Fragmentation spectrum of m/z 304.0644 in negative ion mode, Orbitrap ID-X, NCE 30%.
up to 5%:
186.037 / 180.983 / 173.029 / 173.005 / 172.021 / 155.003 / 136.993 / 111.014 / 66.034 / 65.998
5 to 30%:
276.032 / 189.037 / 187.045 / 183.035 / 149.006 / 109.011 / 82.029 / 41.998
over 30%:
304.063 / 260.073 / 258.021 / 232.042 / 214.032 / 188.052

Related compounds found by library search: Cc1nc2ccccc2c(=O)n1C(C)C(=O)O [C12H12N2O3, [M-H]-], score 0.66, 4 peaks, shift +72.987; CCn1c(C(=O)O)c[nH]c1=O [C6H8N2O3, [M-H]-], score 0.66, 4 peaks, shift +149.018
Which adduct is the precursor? [M-H]-
Proposed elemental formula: C15H15NO4S
Annotate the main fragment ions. 260.073 C14H14NO2S-, 258.021 C13H8NO3S-, 214.032 C12H8NOS-, 188.052 C11H10NS-, 183.035 C8H9NO2S-
Detected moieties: ester; benzene ring; pyridine
Enter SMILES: CCOC(=O)c1c(C)[nH]c(=O)c(Sc2ccccc2)c1O
